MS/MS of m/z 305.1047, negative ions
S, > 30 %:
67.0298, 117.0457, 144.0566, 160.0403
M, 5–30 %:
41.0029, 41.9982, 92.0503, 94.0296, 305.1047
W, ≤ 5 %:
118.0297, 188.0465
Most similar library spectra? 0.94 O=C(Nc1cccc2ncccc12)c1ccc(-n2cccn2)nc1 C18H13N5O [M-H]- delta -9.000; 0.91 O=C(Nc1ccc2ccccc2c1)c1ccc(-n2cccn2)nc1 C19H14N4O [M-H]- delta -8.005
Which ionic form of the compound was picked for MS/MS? [M-H]-
Which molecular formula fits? C17H14N4O2
Which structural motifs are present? amide; ketone; benzene ring; pyridine; pyrazole
Write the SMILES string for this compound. CC(=O)c1cccc(NC(=O)c2ccc(-n3cccn3)nc2)c1
MS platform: Orbitrap ID-X
Collision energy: NCE 45
